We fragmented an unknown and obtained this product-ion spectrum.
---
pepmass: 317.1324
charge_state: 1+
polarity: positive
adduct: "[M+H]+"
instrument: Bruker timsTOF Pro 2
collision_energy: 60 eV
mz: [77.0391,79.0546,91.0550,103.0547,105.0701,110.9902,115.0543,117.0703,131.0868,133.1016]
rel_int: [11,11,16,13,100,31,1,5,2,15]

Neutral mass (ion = [M+H]+): 317.1324 - 1.0073 = 316.1251 Da.
52 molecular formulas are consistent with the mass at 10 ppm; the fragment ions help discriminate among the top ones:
C10H20N8S2 -0.4 ppm, 100%
C17H20N2O2S +1.8 ppm, 100%
C15H25O3PS -3.4 ppm, 100%
Coverage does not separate C17H20N2O2S from C10H20N8S2; the formula is C17H20N2O2S (+1.8 ppm, RDBE 9).
Peak-by-peak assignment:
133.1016 C10H13+, loss of C7H8N2O2S
110.9902 C5H3OS+, loss of C12H18N2O
105.0701 C8H9+, loss of C9H12N2O2S
103.0547 C8H7+, loss of C9H14N2O2S
91.0550 C7H7+, loss of C10H14N2O2S; benzyl/tropylium
Structural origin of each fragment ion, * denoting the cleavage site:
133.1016 *C(C)c1ccc(CC)cc1
110.9902 *C(=O)c1cccs1
105.0701 *c1ccc(CC)cc1
103.0547 *c1ccc(CC)cc1
Solution: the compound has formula C17H20N2O2S and SMILES CCc1ccc(C(C)NC(=O)CNC(=O)c2cccs2)cc1.
